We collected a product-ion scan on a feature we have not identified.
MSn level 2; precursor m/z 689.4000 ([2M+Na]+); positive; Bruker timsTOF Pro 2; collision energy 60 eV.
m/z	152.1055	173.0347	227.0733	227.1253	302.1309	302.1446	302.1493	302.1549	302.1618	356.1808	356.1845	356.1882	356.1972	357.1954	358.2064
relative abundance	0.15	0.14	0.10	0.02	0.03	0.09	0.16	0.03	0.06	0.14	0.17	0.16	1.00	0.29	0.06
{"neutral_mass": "333.2052", "precursor_ion": "C36H54N6NaO6+", "fragments": "302.1493 C16H20N3O3+; 173.0347 C9H5N2O2+; 152.1055 C7H15NNaO+", "formula": "C18H27N3O3", "rdbe": "7", "groups": "urea; pyridine; piperidine", "smiles": "CCOC1CCN(C(=O)NCc2ccnc(OCC3CC3)c2)CC1"}
